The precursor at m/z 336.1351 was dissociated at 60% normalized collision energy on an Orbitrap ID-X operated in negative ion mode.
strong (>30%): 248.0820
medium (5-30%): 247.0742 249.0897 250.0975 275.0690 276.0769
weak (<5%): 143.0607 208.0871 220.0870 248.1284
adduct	[M-H]-
formula	C19H19N3O3
name	PROPAN-2-YL 4-[(4-HYDROXYPHENYL)AMINO]-7-METHYL-1,8-NAPHTHYRIDINE-3-CARBOXYLATE
smiles	C(=O)(OC(C)C)c1cnc2nc(C)ccc2c1Nc1ccc(O)cc1
